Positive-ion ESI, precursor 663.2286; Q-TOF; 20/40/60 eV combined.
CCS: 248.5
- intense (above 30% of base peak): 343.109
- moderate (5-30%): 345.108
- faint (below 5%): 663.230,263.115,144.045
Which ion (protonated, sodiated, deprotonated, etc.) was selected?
[2M+Na]+
What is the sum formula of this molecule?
C16H20N2O3S
Major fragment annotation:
343.109 C16H20N2NaO3S+; 263.115 C15H16N2NaO+; 144.045 C9H6NO+
Structure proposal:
c1(C(=O)N(C)C2CCCC2S(C)(=O)=O)ccc2[nH]ccc2c1
